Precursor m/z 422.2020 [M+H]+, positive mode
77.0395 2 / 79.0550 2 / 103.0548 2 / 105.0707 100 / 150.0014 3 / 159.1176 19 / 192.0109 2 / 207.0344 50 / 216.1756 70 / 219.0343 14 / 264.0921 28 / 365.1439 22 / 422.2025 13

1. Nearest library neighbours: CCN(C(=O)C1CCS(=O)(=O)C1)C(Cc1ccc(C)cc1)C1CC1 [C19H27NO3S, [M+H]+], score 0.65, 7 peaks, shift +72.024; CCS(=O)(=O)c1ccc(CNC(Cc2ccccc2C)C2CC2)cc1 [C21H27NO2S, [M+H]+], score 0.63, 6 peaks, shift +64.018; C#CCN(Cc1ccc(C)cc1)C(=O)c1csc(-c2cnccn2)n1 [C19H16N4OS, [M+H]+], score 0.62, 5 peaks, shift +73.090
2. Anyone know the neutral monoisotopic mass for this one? 421.1936
3. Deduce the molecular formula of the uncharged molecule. C23H27N5OS
4. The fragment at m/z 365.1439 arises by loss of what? C3H7N
5. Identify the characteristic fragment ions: 77.0395 = phenyl
6. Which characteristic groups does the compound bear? tertiary amine, benzene ring, thiophene, pyrimidine
7. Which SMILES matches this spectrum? CCN(Cc1nnc2n(C)c(=O)c3sccc3n12)C(Cc1ccc(C)cc1)C1CC1
8. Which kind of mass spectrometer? Bruker timsTOF Pro 2
9. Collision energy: 20/40/60 eV combined
10. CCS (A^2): 197.0
